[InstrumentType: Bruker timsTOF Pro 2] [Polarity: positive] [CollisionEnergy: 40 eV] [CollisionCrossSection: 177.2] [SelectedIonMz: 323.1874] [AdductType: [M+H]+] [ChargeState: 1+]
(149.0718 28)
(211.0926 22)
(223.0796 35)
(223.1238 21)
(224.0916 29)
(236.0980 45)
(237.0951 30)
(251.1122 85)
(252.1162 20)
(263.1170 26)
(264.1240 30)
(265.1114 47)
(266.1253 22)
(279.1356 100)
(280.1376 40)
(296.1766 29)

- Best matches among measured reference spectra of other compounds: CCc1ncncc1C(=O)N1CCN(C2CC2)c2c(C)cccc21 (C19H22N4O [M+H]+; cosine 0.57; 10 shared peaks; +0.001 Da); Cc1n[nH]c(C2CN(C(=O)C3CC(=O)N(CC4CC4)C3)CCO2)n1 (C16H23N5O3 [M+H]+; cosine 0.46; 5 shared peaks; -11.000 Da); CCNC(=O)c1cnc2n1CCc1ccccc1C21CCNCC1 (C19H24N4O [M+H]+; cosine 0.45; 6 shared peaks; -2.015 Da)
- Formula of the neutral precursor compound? C19H22N4O
- Annotate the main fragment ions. 279.1356 C17H17N3O+; 265.1114 C15H13N4O+; 149.0718 C8H9N2O+
- Calculate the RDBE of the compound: 11
- Inferred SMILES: CC(C)c1ncncc1C(=O)N1CCN(C2CC2)c2ccccc21
